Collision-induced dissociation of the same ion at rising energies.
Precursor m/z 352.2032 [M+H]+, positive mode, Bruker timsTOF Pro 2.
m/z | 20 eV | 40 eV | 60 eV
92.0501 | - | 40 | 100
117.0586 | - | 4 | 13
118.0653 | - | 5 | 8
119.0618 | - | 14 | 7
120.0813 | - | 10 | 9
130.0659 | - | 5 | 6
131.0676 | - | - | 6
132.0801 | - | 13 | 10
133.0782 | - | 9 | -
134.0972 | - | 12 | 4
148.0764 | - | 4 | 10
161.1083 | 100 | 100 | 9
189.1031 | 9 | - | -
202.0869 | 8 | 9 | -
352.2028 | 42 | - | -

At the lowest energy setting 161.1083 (C10H13N2+) is the base peak; at the highest, 92.0501 (C6H6N+) is.
Fragments	161.1083 C10H13N2+, 134.0972 C9H12N+, 132.0801 C9H10N+, 120.0813 C8H10N+, 119.0618 C7H7N2+, 117.0586 C8H7N+, 92.0501 C6H6N+
Formula	C21H25N3O2
Smiles	COc1ccc2c(c1)CCCN2C(=O)CN(Cc1ccccn1)C1CC1
